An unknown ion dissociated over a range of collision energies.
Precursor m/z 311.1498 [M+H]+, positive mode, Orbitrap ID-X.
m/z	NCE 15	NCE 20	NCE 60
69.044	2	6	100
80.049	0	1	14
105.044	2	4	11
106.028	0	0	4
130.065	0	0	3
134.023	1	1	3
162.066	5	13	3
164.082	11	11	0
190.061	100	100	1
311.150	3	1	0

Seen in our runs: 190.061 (C9H8N3O2+) tops the low-energy scan, 69.044 (C3H5N2+) tops the high-energy scan.
FRAGMENTS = 190.061 C9H8N3O2+, 164.082 C8H10N3O+, 162.066 C8H8N3O+, 105.044 C6H5N2+, 80.049 C5H6N+, 69.044 C3H5N2+
FORMULA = C17H18N4O2
SMILES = Cc1nc(Cn2cccc2C(=O)Nc2ccccc2CC)no1
